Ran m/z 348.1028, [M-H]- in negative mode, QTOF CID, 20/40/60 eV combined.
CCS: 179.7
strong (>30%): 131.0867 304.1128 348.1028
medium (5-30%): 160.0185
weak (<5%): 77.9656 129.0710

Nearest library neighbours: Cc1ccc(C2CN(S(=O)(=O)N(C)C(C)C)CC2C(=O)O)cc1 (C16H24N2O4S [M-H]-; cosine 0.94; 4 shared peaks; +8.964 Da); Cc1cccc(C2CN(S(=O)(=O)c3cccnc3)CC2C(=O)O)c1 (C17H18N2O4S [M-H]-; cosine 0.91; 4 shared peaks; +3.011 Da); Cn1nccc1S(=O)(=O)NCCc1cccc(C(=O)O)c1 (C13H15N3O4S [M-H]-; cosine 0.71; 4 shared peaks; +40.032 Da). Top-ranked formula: C16H19N3O4S. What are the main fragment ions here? 304.1128 C15H18N3O2S-; 160.0185 C4H6N3O2S-; 131.0867 C10H11-; 129.0710 C10H9-; 77.9656 NO2S-. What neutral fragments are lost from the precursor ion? CO2 (carbon dioxide) to 304.1128. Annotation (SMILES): c1ccc(C2CN(S(=O)(=O)c3cnn(C)c3)CC2C(=O)O)cc1C.
